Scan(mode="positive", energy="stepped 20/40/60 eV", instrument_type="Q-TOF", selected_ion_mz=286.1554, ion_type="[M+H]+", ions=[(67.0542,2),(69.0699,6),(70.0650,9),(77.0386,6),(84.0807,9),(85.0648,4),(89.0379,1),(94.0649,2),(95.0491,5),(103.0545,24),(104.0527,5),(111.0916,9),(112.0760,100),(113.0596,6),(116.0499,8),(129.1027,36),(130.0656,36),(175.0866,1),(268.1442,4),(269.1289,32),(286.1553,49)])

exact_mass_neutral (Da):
285.1477
Can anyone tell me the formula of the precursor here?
C16H20N3O2+
Major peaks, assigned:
269.1289 C16H17N2O2+; 130.0656 C9H8N+; 129.1027 C6H13N2O+; 112.0760 C6H10NO+; 111.0916 C6H11N2+; 103.0545 C8H7+; 84.0807 C5H10N+; 70.0650 C4H8N+
Suggest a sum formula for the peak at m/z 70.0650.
C4H8N+
Losses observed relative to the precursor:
H3N (ammonia) to 269.1289
Can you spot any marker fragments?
84.0807 = tetrahydropyridinium (piperidine type), 77.0386 = phenyl
Which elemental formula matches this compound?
C16H19N3O2
What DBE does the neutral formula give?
9
Which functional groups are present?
amide, lactam, nitrile, benzene ring
Write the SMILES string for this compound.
CC1NC(=O)CCC1NC(=O)CCc1ccc(C#N)cc1
